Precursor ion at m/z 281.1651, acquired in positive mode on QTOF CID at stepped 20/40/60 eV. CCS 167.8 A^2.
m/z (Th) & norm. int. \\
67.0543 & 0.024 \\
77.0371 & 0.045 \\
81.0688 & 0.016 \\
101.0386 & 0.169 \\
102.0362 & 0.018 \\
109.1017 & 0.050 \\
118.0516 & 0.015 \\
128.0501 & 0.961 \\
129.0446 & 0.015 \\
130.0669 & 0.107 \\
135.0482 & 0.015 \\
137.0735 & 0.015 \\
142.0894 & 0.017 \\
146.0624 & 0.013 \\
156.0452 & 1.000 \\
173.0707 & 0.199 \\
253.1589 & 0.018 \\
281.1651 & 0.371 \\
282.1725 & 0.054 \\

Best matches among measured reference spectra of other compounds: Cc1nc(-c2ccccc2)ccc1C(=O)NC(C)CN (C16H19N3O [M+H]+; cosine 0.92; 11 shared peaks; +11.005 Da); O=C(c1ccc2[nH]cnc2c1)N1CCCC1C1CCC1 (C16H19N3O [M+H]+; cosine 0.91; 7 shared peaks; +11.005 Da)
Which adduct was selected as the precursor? [M+H-H2O]+
Give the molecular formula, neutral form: C18H22N2O2
Compound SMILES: O=C(NCC1(O)CCCCCC1)c1cccc2ncccc12
